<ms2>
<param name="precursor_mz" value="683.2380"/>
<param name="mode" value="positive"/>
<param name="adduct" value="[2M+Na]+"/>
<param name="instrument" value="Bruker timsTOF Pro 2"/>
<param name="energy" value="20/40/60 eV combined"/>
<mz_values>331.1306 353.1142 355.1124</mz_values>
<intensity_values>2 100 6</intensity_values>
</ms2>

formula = C17H19ClN4O
